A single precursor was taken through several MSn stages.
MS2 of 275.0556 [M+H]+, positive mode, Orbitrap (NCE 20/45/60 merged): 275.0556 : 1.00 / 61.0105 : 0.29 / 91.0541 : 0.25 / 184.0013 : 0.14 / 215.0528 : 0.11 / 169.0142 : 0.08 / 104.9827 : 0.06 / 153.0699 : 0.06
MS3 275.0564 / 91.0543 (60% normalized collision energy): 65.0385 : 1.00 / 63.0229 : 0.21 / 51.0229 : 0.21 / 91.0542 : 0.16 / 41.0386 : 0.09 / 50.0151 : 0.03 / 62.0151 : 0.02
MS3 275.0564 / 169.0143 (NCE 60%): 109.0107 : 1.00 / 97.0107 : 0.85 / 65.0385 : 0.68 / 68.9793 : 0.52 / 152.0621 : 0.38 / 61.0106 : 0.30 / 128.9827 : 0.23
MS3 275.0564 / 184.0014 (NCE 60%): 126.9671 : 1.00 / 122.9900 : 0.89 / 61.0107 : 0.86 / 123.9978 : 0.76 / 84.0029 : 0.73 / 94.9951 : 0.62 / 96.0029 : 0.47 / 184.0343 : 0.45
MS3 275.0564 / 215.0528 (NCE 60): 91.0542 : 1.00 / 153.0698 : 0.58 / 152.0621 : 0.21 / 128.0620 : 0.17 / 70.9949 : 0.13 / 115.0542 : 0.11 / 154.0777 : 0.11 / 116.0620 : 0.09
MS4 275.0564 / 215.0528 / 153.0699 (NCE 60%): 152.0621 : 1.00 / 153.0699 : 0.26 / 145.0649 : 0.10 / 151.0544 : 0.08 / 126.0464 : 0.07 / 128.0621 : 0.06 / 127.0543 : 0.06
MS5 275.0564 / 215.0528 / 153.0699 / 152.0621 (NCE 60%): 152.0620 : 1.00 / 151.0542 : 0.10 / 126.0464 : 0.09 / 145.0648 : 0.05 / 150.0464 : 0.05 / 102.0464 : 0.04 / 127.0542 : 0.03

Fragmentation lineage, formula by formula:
C15H15OS2+, minus C7H6O gives C8H9S2+
C15H15OS2+, minus C7H7 gives C8H8OS2+
C15H15OS2+, minus C2H4S gives C13H11OS+, minus CH2OS gives C12H9+, minus H gives C12H8+
{"formula": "C15H14OS2", "smiles": "O=C1C(=Cc2ccccc2)CCC1=C1SCCS1"}
